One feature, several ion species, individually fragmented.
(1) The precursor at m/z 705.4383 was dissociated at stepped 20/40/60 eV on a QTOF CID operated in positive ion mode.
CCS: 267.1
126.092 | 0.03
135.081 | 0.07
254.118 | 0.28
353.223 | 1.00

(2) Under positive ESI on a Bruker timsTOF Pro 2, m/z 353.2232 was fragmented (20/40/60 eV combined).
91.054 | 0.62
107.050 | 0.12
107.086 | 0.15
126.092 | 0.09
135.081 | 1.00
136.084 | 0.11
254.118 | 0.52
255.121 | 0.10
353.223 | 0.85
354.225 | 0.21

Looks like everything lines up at 352.2155 from 705.4383 as [2M+H]+; 352.2159 from 353.2232 as [M+H]+ neutral.
Question: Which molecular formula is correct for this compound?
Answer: C22H28N2O2
Question: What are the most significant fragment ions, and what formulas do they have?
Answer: from the [M+H]+ precursor, 254.118 C16H16NO2+; 135.081 C9H11O+; 107.086 C8H11+; 107.050 C7H7O+; 91.054 C7H7+
Question: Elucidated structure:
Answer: CCOc1ccccc1CNc1ccc(C(=O)N2CCCCCC2)cc1
